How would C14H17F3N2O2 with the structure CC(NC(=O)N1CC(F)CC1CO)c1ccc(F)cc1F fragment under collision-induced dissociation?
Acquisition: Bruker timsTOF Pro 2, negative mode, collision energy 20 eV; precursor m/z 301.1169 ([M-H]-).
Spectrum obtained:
Large [>30%] at m/z 182.0423 [C9H6F2NO-] 98.0612 [C5H8NO-] 281.1110 [C14H15F2N2O2-] 301.1174 [C14H16F3N2O2-] 162.0365 [C9H5FNO-] 261.1052 [C14H14FN2O2-].
Medium [5-30%] at m/z 137.0413 80.0504 [C5H6N-].
Ion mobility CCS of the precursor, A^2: 166.5
